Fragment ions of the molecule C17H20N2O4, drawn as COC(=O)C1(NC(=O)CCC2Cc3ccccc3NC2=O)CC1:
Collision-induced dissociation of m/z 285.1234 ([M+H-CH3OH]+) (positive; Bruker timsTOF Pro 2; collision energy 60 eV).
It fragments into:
132.045 : 1000 "C8H6NO+"
128.049 : 200 "C9H6N+"
146.060 : 190 "C9H8NO+"
77.038 : 168 "C6H5+"
130.064 : 135 "C9H8N+"
110.060 : 115 "C6H8NO+"
117.053 : 62
156.077 : 61
118.063 : 54
104.048 : 50 "C7H6N+"
82.065 : 47 "C5H8N+"
